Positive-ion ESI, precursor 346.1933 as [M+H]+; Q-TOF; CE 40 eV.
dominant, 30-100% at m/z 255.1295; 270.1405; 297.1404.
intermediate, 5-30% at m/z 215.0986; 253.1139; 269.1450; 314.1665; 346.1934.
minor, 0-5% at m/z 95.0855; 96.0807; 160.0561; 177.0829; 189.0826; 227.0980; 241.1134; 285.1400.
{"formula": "C19H24FN3O2", "smiles": "COCc1cc(N2CCCC(CCC(N)=O)C2)c2cc(F)ccc2n1", "name": "3-{1-[6-fluoro-2-(methoxymethyl)quinolin-4-yl]piperidin-3-yl}propanamide"}
